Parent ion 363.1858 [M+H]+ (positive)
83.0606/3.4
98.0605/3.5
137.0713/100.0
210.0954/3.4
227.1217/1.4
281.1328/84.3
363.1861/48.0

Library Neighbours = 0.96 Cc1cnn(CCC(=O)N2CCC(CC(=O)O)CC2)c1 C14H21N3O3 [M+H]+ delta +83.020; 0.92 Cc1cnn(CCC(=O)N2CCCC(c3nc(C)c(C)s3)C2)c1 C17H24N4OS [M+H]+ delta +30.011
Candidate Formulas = C13H29F2N2O5P (+0.9 ppm), C19H32Cl2O2 (+1.6 ppm), C18H26N4O2S (+2.4 ppm); 59 CHNOPSFCl formulas within 10 ppm
Formula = C18H26N4O2S
Fragments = 281.1328 C14H21N2O2S+; 210.0954 C11H16NOS+; 137.0713 C7H9N2O+; 98.0605 C5H8NO+; 83.0606 C4H7N2+
Rdbe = 8
Smiles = Cc1cnn(CCC(=O)N2CCOC(c3nc(C(C)(C)C)cs3)C2)c1
Name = 1-[2-(4-tert-butyl-1,3-thiazol-2-yl)morpholin-4-yl]-3-(4-methyl-1H-pyrazol-1-yl)propan-1-one
Instrument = Bruker timsTOF Pro 2
Collision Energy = 20 eV
Ccs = 183.7
